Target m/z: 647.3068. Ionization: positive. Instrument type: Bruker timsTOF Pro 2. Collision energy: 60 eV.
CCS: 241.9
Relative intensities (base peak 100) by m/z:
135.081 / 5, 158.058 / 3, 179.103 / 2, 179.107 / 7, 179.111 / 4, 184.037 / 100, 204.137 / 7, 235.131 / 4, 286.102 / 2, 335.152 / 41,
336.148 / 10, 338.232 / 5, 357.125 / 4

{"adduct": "[2M+Na]+", "neutral_mass": "312.1586", "precursor_ion": "C34H40N8NaO4+", "formula": "C17H20N4O2", "smiles": "O=C(c1ccc(C2CC2)nc1O)N1CCCC(c2ccn[nH]2)C1"}
